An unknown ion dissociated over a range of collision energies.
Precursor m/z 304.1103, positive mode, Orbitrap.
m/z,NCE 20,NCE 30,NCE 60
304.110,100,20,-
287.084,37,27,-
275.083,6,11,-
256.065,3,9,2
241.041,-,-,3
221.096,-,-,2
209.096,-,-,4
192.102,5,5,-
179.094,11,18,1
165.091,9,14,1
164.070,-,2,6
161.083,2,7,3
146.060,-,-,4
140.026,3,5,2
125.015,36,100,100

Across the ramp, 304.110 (C17H19ClNO2+) is the base peak at the low end and 125.015 (C7H6Cl+) at the high end.
Ionization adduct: [M+H]+
Q: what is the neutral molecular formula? C17H18ClNO2
Any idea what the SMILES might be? COc1cc2c(cc1OC)C(c1ccc(Cl)cc1)NCC2
